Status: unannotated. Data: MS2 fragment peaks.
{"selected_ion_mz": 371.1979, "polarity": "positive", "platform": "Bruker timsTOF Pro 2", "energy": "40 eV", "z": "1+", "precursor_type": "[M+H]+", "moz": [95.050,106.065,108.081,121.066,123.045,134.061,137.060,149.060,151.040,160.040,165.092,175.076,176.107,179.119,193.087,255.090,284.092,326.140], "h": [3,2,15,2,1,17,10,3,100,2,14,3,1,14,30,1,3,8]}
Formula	C21H26N2O4
Smiles	CCCOc1cc(OC)ccc1C(=O)Nc1cc(C(=O)NCC)ccc1C
